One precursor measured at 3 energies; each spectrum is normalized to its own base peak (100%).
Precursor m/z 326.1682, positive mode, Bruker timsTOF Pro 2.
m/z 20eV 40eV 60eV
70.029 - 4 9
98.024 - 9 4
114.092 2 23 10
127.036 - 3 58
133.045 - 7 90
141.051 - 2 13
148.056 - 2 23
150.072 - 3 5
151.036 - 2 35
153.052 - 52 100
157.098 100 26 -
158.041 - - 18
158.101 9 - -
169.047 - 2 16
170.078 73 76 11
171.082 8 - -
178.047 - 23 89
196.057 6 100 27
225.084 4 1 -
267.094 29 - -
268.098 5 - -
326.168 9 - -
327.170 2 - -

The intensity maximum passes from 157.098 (C7H13N2O2+) at low energy to 153.052 (C9H7F2+) at high energy.
In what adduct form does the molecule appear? [M+H]+. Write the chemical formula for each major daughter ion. 267.094 C13H13F2N2O2+, 196.057 C10H8F2NO+, 178.047 C10H6F2N+, 170.078 C9H10F2N+, 157.098 C7H13N2O2+, 153.052 C9H7F2+, 151.036 C9H5F2+, 141.051 C8H7F2+. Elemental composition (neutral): C16H21F2N3O2. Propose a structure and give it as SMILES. CCCNC(=O)CCNC(=O)N1CCc2c(F)ccc(F)c2C1.
